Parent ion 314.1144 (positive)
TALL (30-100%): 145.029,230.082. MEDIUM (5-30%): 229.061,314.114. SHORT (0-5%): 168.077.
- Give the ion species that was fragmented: [M+H]+
- So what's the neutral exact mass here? 313.1063
- Candidate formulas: C16H15N3O4 (+2.8 ppm), C14H20FN3S2 (-3.7 ppm), C16H15F4NO (-5.9 ppm); 45 CHNOPSFCl formulas within 10 ppm
- Anyone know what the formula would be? C16H15N3O4
- Precursor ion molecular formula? C16H16N3O4+
- Key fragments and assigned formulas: 230.082 C13H12NO3+, 145.029 C9H5O2+
- What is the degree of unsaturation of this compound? 11
- Top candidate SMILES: Cc1nnc(C2COCCN2C(=O)c2cc3ccccc3o2)o1
- Which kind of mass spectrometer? Bruker timsTOF Pro 2
- Collision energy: 20 eV
- CCS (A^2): 171.6
